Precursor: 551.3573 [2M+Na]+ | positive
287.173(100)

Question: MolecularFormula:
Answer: C15H24N2O2
Question: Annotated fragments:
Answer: 287.173 C15H24N2NaO2+
Question: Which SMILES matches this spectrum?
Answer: O=C(CC1CC2CCC1C2)NCCC1CCC(=O)N1
Question: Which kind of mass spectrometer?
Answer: Bruker timsTOF Pro 2
Question: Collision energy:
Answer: 60 eV
Question: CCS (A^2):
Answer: 236.1
